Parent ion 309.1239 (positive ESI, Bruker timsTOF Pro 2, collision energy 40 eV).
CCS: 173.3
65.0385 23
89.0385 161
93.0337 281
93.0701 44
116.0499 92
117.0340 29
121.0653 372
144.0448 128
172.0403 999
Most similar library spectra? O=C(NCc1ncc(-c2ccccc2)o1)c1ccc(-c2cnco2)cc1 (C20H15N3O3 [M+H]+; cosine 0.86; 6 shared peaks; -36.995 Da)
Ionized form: [M+H-CH3OH]+
Candidate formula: C19H20N2O4
Major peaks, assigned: 172.0403 C10H6NO2+, 144.0448 C9H6NO+, 121.0653 C8H9O+, 93.0337 C6H5O+, 89.0385 C7H5+
Rings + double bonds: 11
Proposed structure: COC(=O)C1C2CCC(C2)C1NC(=O)c1ccc(-c2cnco2)cc1
